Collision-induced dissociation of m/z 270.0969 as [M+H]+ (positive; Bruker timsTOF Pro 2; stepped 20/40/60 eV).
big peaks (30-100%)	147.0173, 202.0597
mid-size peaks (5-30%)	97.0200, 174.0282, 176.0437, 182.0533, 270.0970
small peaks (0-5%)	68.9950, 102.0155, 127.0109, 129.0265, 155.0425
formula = C11H10F3N5
smiles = FC(F)(F)c1ccnc(N2CC(n3cccn3)C2)n1
